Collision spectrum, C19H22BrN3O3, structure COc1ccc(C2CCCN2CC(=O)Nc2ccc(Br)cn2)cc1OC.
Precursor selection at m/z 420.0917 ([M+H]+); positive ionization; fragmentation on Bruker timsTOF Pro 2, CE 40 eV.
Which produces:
191.107; 1.00 (C12H15O2+),
212.966; 0.82 (C7H6BrN2O+),
151.076; 0.78 (C9H11O2+),
160.088; 0.66 (C9H10N3+),
172.971; 0.25 (C5H6BrN2+),
176.084; 0.15,
184.971; 0.14 (C6H6BrN2+),
121.065; 0.10 (C8H9O+),
220.134; 0.10 (C13H18NO2+),
159.081; 0.09 (C11H11O+),
137.061; 0.07 (C8H9O2+),
149.060; 0.06 (C9H9O2+),
161.059; 0.05 (C10H9O2+),
131.085; 0.05 (C10H11+),
129.071; 0.04 (C10H9+),
145.065; 0.04 (C10H9O+),
91.055; 0.04 (C7H7+),
144.057; 0.03 (C8H6N3+)
CCS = 193.0
